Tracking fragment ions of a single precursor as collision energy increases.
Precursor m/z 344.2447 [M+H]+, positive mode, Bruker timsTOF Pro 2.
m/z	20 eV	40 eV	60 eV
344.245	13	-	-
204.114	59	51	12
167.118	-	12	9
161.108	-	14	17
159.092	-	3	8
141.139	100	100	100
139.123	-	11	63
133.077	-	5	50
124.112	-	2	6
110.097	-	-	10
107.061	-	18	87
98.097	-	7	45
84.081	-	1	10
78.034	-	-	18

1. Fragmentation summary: 204.114 C11H14N3O+, 167.118 C9H15N2O+, 161.108 C10H13N2+, 141.139 C8H17N2+, 139.123 C8H15N2+, 133.077 C8H9N2+, 107.061 C6H7N2+, 98.097 C6H12N+
2. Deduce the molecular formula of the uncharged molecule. C19H29N5O
3. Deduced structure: O=C(NC1CCN(c2ccccn2)CC1)N1CCN2CCCCC2C1
